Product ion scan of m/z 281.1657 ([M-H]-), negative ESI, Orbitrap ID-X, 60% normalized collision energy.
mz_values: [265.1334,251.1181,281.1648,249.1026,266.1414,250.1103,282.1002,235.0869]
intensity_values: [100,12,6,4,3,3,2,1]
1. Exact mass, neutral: 282.1732
2. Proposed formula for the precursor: C18H21N2O-
3. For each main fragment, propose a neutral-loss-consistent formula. 265.1334 C17H17N2O-, 251.1181 C16H15N2O-
4. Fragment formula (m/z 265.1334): C17H17N2O-
5. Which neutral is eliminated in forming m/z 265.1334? CH4
6. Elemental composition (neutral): C18H22N2O
7. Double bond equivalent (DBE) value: 9
8. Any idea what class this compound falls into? Benzenoids > Benzene and substituted derivatives > Phenylpropanes
9. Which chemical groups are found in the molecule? phenol; nitrile; benzene ring
10. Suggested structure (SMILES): CC(C)(C)c1cc(C=C(C#N)C#N)cc(C(C)(C)C)c1O
11. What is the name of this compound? Malonoben
